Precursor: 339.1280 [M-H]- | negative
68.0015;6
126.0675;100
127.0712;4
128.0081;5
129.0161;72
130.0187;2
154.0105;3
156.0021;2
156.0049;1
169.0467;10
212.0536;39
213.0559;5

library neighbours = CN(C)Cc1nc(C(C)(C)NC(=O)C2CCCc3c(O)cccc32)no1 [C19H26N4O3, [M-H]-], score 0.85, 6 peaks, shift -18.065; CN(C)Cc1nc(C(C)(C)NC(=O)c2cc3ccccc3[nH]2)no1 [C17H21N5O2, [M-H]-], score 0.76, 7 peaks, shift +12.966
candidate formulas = C15H18F2N4O3 (+1.7 ppm), C14H22F2O7 (+5.6 ppm), C12H22F2N4O3S (-8.2 ppm); 58 CHNOPSFCl formulas within 10 ppm
formula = C15H18F2N4O3
precursor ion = C15H17F2N4O3-
fragments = 212.0536 C10H8F2NO2-; 129.0161 C6H3F2O-; 126.0675 C5H8N3O-
smiles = CC(C)(NC(=O)c1cc(F)c(O)c(F)c1)c1noc(CN(C)C)n1
instrument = Bruker timsTOF Pro 2
collision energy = 40 eV
ccs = 182.1
